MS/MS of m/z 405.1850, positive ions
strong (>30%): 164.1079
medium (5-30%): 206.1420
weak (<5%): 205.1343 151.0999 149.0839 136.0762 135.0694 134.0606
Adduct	[M+H]+
Candidate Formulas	C21H28N2O4S (+1.8 ppm), C18H26F6O3 (-2.2 ppm), C12H29ClN6O7 (-2.2 ppm), C11H23F3N8O5 (+8.3 ppm), C24H22F2N4 (-8.7 ppm); 124 CHNOPSFCl formulas within 10 ppm
Formula	C21H28N2O4S
Groups	methoxy, aniline nitrogen, sulfonamide, benzene ring, piperazine
Smiles	C(C)Oc1ccccc1N1CCN(S(=O)(=O)c2cc(C)c(C)cc2OC)CC1
Instrument	Bruker timsTOF Pro 2
Collision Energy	40 eV
Ccs	199.0
